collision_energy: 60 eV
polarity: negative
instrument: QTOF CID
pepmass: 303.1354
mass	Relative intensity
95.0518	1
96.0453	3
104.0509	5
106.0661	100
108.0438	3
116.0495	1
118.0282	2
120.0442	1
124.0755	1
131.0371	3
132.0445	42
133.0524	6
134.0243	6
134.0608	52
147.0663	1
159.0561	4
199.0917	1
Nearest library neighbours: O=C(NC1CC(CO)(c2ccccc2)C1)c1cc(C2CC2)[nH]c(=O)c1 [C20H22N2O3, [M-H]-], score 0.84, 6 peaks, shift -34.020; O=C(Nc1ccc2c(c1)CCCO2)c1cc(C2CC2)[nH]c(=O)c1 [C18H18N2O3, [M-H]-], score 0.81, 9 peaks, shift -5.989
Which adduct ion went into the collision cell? [M-H]-
Assigned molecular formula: C16H20N2O4
State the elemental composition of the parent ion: C16H19N2O4-
Main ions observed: 134.0608 C8H8NO-, 132.0445 C8H6NO-, 106.0661 C7H8N-
How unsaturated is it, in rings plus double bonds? 8
SMILES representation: O=C(O)CC1CCN(C(=O)c2cc(C3CC3)[nH]c(=O)c2)CC1
